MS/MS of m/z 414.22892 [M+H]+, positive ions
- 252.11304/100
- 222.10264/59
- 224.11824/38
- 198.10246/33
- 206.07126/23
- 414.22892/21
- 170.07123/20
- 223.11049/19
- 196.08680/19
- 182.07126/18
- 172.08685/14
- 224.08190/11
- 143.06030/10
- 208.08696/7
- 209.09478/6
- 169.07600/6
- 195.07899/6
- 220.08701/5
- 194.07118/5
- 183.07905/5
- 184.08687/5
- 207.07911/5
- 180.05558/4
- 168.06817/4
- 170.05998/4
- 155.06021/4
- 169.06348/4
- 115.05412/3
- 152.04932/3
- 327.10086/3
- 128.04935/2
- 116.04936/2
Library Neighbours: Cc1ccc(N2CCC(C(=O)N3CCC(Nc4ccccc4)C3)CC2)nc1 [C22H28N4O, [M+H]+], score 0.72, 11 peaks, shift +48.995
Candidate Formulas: C25H27N5O (+0.2 ppm), C18H33F2NO7 (-2.1 ppm), C14H29F6N5O2 (-2.2 ppm), C14H30ClF2N9O (-3.3 ppm), C19H37F2NO2S2 (-4.2 ppm); 33 CHNOPSFCl formulas within 5 ppm
Formula: C25H27N5O
Smiles: O=C(c1cccc(-c2nccnc2N2CCCC2)c1)N1CCN(c2ccccc2)CC1
Name: 2-[3-(4-PHENYLPIPERAZINE-1-CARBONYL)PHENYL]-3-(PYRROLIDIN-1-YL)PYRAZINE
Instrument: Orbitrap ID-X, MSn scans merged into one pseudo-MS2
Collision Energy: stepped or merged NCE 20/30/40/60
